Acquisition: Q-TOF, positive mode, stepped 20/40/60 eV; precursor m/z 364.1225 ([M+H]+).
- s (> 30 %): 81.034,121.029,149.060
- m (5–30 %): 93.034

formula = C18H21NO5S
smiles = CCOc1ccc(C(=O)N(Cc2ccco2)C2CCS(=O)(=O)C2)cc1
